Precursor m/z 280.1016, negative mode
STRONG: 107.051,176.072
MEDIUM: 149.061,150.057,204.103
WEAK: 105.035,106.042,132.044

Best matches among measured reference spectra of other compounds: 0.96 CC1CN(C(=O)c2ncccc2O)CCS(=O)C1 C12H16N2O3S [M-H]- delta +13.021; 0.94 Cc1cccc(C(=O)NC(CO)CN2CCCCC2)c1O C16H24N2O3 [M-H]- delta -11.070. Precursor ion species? [M-H]-. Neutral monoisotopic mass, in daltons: 281.1086. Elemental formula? C14H19NO3S. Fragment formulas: 204.103 C12H14NO2-, 176.072 C10H10NO2-, 150.057 C8H8NO2-, 149.061 C9H9O2-, 107.051 C7H7O-. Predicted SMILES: Cc1ccc(O)c(C(=O)N2CCS(=O)CCC2C)c1. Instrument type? Bruker timsTOF Pro 2. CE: 40 eV. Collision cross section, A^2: 164.8.
